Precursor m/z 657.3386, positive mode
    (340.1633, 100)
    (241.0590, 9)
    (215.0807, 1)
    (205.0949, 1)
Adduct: [2M+Na]+
Neutral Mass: 317.1739
Formula: C17H23N3O3
Groups: amide; urea; benzene ring
Smiles: O=C(NCC(=O)N1CCOc2ccccc21)NC1CCCCC1
Instrument: Bruker timsTOF Pro 2
Collision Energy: 60 eV
Ccs: 258.4
